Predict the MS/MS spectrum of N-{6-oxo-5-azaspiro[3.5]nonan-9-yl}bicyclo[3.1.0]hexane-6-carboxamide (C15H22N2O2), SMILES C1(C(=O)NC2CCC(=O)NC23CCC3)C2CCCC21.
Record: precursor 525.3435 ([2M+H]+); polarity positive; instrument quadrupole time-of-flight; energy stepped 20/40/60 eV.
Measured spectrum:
# abundant (> 30 %)
109.0654, 263.1757
# low abundance (≤ 5 %)
81.0707, 138.0915, 155.1190, 245.1650
CCS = 231.7
